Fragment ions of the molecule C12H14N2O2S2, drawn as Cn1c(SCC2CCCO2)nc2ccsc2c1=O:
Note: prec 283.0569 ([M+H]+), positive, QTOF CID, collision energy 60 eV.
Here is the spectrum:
Major [> 30 %]:
95.991, 165.013 [C7H5N2OS+]
Moderate [5–30 %]:
93.046, 111.002, 126.001, 136.022, 137.017 [C6H5N2S+], 167.958 [C6H2NOS2+]
CCS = 157.3
